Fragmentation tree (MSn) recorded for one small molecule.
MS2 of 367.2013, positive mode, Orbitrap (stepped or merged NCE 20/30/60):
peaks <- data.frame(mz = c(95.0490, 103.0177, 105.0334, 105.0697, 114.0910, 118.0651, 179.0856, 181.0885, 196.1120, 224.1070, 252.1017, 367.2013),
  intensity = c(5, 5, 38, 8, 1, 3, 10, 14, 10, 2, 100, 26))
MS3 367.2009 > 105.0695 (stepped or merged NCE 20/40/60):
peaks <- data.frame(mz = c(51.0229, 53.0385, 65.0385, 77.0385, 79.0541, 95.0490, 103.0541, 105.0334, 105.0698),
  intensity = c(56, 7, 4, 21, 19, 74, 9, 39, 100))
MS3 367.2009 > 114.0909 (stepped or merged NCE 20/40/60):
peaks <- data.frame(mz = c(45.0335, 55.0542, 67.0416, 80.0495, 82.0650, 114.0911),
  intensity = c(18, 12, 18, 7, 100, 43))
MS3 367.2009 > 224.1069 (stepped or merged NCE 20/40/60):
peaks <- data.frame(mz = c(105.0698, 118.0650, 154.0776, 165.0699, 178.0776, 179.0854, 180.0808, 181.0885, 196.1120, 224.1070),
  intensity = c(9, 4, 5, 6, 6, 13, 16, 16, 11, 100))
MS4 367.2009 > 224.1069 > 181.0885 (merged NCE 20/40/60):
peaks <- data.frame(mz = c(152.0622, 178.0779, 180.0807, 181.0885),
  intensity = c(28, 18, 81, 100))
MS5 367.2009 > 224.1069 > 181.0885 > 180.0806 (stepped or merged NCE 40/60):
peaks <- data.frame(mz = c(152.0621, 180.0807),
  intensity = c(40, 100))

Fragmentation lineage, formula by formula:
C22H27N2O3+ -(C14H18N2O3)-> C8H9+
C22H27N2O3+ -(C16H15NO2)-> C6H12NO+
C22H27N2O3+ -(C7H13NO2)-> C15H14NO+ -(C2H3O)-> C13H11N+ -(H)-> C13H10N+
Question: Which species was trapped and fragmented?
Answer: [M+H]+
Question: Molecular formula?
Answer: C22H26N2O3
Question: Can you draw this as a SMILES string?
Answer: COCC1CCN(C(=O)c2ccc(C(=O)NCc3cccc(C)c3)cc2)C1
